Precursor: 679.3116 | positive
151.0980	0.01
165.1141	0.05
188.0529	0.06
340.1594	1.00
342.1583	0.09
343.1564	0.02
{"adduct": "[2M+H]+", "neutral_mass": "339.1518", "formula": "C18H21N5S", "rdbe": "11", "smiles": "CCc1nnc2n1CCN(Cc1sc(-c3ccccc3)nc1C)C2", "instrument": "Bruker timsTOF Pro 2", "collision_energy": "stepped 20/40/60 eV", "ccs": "249.2"}
